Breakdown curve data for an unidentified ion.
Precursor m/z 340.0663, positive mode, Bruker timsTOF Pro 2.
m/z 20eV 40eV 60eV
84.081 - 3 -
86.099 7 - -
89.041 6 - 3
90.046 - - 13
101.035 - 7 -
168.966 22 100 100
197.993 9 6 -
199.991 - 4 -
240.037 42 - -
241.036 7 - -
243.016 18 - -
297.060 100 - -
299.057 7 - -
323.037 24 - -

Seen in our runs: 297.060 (C13H18BrN2O+) tops the low-energy scan, 168.966 (C7H6Br+) tops the high-energy scan.
Q: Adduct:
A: [M+H]+
Q: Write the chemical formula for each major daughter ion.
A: 323.037 C14H16BrN2O2+; 297.060 C13H18BrN2O+; 240.037 C11H15BrN+; 168.966 C7H6Br+; 90.046 C7H6+
Q: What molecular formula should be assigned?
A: C14H18BrN3O2
Q: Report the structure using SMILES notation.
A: Brc1cccc(CN(CC2CC2)C(=O)CNC(N)=O)c1
